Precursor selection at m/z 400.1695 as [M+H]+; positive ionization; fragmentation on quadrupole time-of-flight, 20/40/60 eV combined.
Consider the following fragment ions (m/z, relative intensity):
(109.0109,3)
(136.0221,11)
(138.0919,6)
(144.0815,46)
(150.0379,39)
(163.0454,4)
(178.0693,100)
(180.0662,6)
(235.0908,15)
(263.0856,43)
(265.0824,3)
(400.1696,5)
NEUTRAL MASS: 399.1617
PRECURSOR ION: C21H26N3O3S+
FRAGMENTS: 178.0693 C10H12NS+, 150.0379 C8H8NS+, 144.0815 C10H10N+
FORMULA: C21H25N3O3S
RDBE: 11
GROUPS: amide; methoxy; aniline nitrogen; thioether; benzene ring
SMILES: c1ccc2c(c1)SCCCN2CC(=O)NCC(=O)Nc1cc(C)ccc1OC
